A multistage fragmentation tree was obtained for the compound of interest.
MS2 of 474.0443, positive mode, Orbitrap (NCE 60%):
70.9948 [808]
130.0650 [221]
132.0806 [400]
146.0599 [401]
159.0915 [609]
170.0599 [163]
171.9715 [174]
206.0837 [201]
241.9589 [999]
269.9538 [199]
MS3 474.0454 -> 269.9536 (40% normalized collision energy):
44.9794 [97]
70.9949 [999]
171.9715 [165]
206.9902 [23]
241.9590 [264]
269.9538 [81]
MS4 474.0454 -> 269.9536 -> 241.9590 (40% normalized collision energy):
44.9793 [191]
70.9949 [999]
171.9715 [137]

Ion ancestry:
C22H18Cl2N3O3S+ -(C11H12N2O2)-> C11H6Cl2NOS+ -(CO)-> C10H6Cl2NS+
{"adduct": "[M+H]+", "formula": "C22H17Cl2N3O3S", "smiles": "O=C(Cc1csc(-c2c(Cl)cccc2Cl)n1)NC(Cc1c[nH]c2ccccc12)C(=O)O"}
